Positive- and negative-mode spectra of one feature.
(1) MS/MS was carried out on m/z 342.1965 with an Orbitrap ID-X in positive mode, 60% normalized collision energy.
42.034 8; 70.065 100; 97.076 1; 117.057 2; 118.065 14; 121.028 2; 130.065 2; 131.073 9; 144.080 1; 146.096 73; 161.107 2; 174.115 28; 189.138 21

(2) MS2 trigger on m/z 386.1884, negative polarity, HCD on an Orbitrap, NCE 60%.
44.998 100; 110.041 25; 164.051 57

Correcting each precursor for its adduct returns 341.1892 from 342.1965 as [M+H]+; 341.1902 from 386.1884 as [M+HCOO]-.
- Formula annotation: C20H24FN3O
- Which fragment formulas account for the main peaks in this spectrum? from the [M+HCOO]- precursor, 110.041 C6H5FN-
- Resolved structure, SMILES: c1cc(NC(=O)CCN2CCN(c3ccccc3C)CC2)ccc1F
